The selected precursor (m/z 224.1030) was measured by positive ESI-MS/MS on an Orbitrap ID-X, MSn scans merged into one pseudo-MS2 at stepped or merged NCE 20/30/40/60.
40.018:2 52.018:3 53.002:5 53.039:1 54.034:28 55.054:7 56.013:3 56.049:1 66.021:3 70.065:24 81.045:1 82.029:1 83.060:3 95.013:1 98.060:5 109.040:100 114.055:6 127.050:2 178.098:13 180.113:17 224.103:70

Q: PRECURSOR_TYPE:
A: [M+H]+
Q: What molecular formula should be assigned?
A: C10H13N3O3
Q: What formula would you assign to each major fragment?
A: 180.113 C9H14N3O+; 178.098 C9H12N3O+; 109.040 C5H5N2O+; 70.065 C4H8N+; 54.034 C3H4N+
Q: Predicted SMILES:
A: c1(C(=O)N2CCCC2C(=O)O)ccnn1C
